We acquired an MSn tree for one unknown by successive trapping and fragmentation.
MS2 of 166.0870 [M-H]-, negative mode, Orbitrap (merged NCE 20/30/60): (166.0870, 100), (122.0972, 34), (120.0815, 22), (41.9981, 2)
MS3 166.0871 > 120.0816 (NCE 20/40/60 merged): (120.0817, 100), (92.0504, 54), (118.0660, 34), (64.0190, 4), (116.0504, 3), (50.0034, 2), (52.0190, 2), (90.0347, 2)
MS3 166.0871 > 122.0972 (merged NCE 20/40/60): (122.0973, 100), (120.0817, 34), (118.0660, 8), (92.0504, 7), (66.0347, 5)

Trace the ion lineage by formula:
C9H12NO2- -(CH2O2)-> C8H10N-
C9H12NO2- -(CO2)-> C8H12N-
Question: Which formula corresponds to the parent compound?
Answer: C9H13NO2
Question: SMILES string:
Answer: C1(C#N)CCCC(CC(=O)O)C1
Question: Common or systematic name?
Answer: 2-(3-CYANOCYCLOHEXYL)ACETIC ACID
